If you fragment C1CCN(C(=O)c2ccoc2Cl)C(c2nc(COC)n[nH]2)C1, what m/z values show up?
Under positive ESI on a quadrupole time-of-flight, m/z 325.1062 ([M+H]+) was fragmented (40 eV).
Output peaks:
+++ [30-100%]: 128.9749 [C5H2ClO2+]. ++ [5-30%]: 84.0812 [C5H10N+], 128.0508 [C9H6N+], 148.0874 [C8H10N3+]. + [0-5%]: 72.9843 [C3H2Cl+], 86.9639, 107.0609 [C6H7N2+], 136.0874 [C7H10N3+], 164.1061, 212.0476 [C10H11ClNO2+], 229.1055.
Collision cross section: 171.2
